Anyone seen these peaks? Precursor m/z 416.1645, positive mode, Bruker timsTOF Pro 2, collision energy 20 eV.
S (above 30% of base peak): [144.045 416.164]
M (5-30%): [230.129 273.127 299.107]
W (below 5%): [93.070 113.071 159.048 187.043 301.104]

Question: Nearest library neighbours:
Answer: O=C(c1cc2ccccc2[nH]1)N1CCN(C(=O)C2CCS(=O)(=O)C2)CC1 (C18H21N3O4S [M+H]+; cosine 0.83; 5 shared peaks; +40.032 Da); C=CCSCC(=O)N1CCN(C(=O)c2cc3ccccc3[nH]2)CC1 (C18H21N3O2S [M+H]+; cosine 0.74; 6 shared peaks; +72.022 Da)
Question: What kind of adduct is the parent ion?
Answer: [M+H]+
Question: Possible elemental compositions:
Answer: C21H25N3O4S (+1.6 ppm), C18H27Cl2N5O2 (+7.3 ppm), C17H21N9O2S (+8.0 ppm), C18H35Cl2NOS2 (+8.5 ppm), C16H28ClF6NS (+8.9 ppm); 141 CHNOPSFCl formulas within 10 ppm
Question: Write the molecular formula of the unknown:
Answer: C21H25N3O4S
Question: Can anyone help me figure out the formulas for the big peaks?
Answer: 230.129 C13H16N3O+, 144.045 C9H6NO+, 113.071 C5H9N2O+
Question: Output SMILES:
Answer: O=C(c1cc2ccccc2[nH]1)N1CCN(C(=O)C2CC23CCS(=O)(=O)CC3)CC1
